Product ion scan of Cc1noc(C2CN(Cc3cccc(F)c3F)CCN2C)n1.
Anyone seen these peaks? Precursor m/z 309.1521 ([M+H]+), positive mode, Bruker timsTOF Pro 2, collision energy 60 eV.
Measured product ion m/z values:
70.066:27 83.061:27 97.076:24 98.084:50 101.020:63 107.030:40 127.036:999
